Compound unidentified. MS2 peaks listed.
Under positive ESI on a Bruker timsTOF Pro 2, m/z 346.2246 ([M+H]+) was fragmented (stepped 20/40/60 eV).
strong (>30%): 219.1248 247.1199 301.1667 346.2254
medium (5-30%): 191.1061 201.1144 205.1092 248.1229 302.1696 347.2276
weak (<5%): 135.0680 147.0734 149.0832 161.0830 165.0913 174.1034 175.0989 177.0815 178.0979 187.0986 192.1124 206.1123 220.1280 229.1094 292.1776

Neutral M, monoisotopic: 345.2165. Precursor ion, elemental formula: C18H28N5O2+. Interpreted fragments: 301.1667 C16H21N4O2+, 247.1199 C12H15N4O2+, 219.1248 C11H15N4O+, 205.1092 C10H13N4O+, 201.1144 C11H13N4+. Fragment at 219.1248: C11H15N4O+. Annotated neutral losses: C2H7N (dimethylamine or ethylamine) to 301.1667. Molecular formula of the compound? C18H27N5O2. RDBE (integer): 8. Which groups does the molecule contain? alcohol; tertiary amine; aniline nitrogen; pyrrolidine; pyrimidine. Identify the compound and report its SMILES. CN(C)CC1CC(O)CN1c1cc(N2CC3(CC=CCO3)C2)ncn1.
